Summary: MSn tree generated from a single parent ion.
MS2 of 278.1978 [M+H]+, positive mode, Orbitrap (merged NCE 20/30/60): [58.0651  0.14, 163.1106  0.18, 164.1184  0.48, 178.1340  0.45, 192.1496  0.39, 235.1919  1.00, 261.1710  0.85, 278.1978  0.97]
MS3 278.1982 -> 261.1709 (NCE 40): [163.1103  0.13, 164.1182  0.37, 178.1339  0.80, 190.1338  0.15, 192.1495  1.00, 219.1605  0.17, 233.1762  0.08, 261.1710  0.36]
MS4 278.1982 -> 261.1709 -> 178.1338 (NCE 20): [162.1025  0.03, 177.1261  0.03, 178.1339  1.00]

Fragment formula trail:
C14H24N5O+ -(H3N)-> C14H21N4O+ -(C4H5NO)-> C10H16N3+
1. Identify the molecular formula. C14H23N5O
2. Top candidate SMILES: C1CCN(C(N)=O)CCN1c1nccc(C(C)(C)C)n1
